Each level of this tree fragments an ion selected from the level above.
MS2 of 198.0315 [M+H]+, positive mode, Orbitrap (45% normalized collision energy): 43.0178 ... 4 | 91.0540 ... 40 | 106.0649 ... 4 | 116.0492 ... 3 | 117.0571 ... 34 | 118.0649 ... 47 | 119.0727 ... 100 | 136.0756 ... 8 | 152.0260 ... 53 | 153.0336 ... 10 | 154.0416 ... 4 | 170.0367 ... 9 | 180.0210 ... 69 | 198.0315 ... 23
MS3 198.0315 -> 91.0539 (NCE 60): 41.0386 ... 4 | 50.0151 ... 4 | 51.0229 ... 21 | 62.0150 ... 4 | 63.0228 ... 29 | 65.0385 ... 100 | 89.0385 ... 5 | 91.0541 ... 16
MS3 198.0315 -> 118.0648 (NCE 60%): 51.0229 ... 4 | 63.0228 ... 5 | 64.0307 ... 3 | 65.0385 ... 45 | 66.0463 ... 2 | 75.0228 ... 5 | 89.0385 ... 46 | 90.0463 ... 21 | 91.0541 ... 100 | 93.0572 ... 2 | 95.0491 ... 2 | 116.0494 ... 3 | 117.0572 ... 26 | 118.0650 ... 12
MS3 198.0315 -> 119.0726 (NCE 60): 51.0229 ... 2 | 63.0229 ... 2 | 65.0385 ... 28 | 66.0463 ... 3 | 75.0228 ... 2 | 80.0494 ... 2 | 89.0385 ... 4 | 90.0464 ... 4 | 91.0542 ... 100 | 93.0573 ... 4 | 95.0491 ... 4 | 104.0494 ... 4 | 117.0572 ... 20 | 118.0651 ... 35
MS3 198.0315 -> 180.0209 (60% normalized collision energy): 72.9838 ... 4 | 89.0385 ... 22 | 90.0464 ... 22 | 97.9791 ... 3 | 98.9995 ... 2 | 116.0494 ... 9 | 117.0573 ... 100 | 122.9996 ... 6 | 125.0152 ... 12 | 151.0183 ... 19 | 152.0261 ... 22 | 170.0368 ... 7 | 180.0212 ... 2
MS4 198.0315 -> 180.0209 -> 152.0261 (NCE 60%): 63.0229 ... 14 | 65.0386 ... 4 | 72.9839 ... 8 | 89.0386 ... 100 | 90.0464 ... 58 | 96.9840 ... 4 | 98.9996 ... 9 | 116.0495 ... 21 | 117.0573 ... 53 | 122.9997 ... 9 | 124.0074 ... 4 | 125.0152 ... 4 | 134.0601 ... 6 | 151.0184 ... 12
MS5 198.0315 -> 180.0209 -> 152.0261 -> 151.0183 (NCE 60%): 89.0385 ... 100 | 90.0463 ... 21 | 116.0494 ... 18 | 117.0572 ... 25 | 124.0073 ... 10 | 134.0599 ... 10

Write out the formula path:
C9H9ClNO2+ -(C2H2ClNO2)-> C7H7+
C9H9ClNO2+ -(CHClO2)-> C8H8N+
C9H9ClNO2+ -(CClO2)-> C8H9N+
C9H9ClNO2+ -(H2O)-> C9H7ClNO+ -(CO)-> C8H7ClN+ -(H)-> C8H6ClN+
Formula: C9H8ClNO2
Smiles: O=C(O)c1cc2c(cc1Cl)NCC2
